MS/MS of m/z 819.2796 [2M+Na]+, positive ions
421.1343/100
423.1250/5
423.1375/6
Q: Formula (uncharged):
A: C17H26N4O3S2
Q: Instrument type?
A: Bruker timsTOF Pro 2
Q: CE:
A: stepped 20/40/60 eV
Q: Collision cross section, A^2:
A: 290.1
